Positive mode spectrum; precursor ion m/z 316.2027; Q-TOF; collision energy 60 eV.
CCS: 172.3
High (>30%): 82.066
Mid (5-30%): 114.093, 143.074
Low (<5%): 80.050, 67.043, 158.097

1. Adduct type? [M+H]+
2. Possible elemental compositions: C18H25N3O2 (+2.4 ppm), C17H30ClNO2 (-3.4 ppm), C13H25F4N3O (+6.5 ppm), C13H23F2N7 (-9.1 ppm), C15H26F5N (-9.9 ppm); 18 CHNOPSFCl formulas within 10 ppm
3. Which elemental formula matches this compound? C18H25N3O2
4. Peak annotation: 143.074 C10H9N+, 114.093 C6H12NO+, 82.066 C5H8N+
5. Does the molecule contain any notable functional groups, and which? amide, methoxy, tertiary amine, benzene ring, indole, pyrrolidine
6. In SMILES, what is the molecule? COC1CC(C(=O)NCCc2c[nH]c3c(C)cccc23)N(C)C1
7. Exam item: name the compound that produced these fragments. (2S,4S)-4-methoxy-1-methyl-N-[2-(7-methyl-1H-indol-3-yl)ethyl]pyrrolidine-2-carboxamide
